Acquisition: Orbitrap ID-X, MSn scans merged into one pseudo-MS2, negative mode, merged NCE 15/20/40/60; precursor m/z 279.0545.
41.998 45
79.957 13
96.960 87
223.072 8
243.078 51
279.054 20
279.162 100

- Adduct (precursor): [M+Cl]-
- What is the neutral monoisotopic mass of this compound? 244.0859
- Neutral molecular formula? C10H13FN2O4
- What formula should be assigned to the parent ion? C10H13ClFN2O4-
- Which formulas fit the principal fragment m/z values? 243.078 C10H12FN2O4-; 223.072 C10H11N2O4-; 41.998 CNO-
- SMILES: Cc1cn(C2CC(F)C(CO)O2)c(=O)[nH]c1=O
- Compound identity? Alovudine
